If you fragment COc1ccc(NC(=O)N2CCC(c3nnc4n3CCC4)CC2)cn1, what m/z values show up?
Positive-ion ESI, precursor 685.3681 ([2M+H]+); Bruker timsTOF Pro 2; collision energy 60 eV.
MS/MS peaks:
151.051: 74; 193.145: 100; 219.124: 10
